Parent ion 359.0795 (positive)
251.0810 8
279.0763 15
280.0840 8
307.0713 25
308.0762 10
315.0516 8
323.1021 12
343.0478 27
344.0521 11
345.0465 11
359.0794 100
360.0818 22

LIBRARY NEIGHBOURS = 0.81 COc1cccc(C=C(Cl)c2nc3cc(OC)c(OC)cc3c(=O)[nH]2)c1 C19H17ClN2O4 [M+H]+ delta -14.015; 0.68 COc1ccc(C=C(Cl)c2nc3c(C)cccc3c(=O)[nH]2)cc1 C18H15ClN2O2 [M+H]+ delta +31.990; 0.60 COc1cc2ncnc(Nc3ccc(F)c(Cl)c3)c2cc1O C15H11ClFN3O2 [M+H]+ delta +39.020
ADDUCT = [M+H]+
CANDIDATE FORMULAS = C18H15ClN2O4 (+0.5 ppm), C11H17F2N2O7P (-5.4 ppm), C9H16F2N6O3S2 (+8.1 ppm); 139 CHNOPSFCl formulas within 10 ppm
FORMULA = C18H15ClN2O4
PRECURSOR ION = C18H16ClN2O4+
NEUTRAL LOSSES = ClH (hydrogen chloride) to 323.1021
SMILES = c12cc(OC)c(OC)cc1c(=O)[nH]c(C(Cl)=Cc1ccc(O)cc1)n2
NAME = 2-[1-chloro-2-(4-hydroxyphenyl)ethenyl]-6,7-dimethoxy-3,4-dihydroquinazolin-4-one
INSTRUMENT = Bruker timsTOF Pro 2
COLLISION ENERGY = 20/40/60 eV combined
CCS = 186.5
